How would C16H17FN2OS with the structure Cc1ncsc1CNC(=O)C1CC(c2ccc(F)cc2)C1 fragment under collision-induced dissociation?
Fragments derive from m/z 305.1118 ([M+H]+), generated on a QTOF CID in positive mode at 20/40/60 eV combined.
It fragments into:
85.0113 5
95.0608 8
100.0220 9 C4H6NS+
109.0452 14 C7H6F+
112.0220 35 C5H6NS+
149.0766 9 C10H10F+
183.0593 22 C8H11N2OS+
305.1128 100 C16H18FN2OS+
CCS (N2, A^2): 165.5
